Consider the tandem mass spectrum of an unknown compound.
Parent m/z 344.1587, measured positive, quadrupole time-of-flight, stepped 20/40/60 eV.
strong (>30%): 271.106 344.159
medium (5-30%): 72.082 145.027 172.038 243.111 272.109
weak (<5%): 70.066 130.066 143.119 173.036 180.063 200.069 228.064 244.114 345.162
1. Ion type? [M+H]+
2. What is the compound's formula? C16H20F3N3O2
3. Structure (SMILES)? CNC(=O)CCN(C)C1CCN(c2ccc(C(F)(F)F)cc2)C1=O
